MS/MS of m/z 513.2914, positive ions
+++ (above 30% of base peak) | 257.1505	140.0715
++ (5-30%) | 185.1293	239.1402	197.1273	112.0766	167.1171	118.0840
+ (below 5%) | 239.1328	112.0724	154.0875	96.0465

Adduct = [2M+H]+
Formula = C12H20N2O4
Groups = carboxylic acid; amide; lactam
Smiles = CCN(CCC(=O)O)C(=O)C1CCN(C)C(=O)C1
Instrument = Bruker timsTOF Pro 2
Collision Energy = 20/40/60 eV combined
Ccs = 211.8
